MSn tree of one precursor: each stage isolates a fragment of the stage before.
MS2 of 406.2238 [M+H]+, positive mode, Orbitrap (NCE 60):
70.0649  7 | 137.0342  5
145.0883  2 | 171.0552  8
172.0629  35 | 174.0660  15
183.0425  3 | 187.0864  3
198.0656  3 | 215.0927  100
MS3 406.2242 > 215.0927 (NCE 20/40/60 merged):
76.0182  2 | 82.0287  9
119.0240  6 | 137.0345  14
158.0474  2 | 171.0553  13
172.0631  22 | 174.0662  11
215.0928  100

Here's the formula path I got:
C23H28N5O2+ -(C12H17NO)-> C11H11N4O+
What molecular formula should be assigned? C23H27N5O2. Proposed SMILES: COc1cccc(CC2CCCN2C(=O)Nc2ccc(-n3nc(C)cc3C)nc2)c1.
